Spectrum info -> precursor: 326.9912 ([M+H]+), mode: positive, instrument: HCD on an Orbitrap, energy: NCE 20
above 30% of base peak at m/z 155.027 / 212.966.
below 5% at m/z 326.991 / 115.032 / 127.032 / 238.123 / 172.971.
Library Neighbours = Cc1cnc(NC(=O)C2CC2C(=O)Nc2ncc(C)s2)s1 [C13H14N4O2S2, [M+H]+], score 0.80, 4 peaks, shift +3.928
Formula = C11H11BrN4OS
Precursor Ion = C11H12BrN4OS+
Fragments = 212.966 C7H6BrN2O+, 155.027 C6H7N2OS+, 115.032 C4H7N2S+
Groups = amide, thioether, pyridine, imidazole, aryl bromide
Smiles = Cn1ccnc1SCC(=O)Nc1ccc(Br)cn1
